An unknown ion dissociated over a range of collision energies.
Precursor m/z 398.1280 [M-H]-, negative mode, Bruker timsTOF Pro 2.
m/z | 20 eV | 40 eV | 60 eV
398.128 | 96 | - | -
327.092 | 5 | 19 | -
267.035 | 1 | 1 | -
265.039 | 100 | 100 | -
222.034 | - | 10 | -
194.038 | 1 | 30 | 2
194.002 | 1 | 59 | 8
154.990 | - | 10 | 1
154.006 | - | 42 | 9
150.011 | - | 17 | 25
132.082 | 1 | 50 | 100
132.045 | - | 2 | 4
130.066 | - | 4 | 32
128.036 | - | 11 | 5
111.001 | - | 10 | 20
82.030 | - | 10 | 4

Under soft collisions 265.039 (C12H10ClN2O3-) leads; under hard collisions 132.082 (C9H10N-) leads.
formula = C21H22ClN3O3
smiles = NC(=O)CCC(NC(=O)c1ccc(Cl)cc1)C(=O)Nc1ccc2c(c1)CCC2
